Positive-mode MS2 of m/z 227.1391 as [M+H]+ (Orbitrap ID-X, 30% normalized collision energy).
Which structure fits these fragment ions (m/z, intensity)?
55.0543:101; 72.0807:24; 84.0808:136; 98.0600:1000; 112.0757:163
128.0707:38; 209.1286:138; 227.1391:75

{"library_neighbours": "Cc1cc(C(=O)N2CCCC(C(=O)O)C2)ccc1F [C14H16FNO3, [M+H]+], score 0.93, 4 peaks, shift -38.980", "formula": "C11H18N2O3", "fragments": "209.1286 C11H17N2O2+, 112.0757 C6H10NO+, 98.0600 C5H8NO+", "diagnostic_ions": "84.0808 = tetrahydropyridinium (piperidine type)", "groups": "carboxylic acid; urea; piperidine; pyrrolidine", "smiles": "O=C(O)C1CCCN(C(=O)N2CCCC2)C1"}
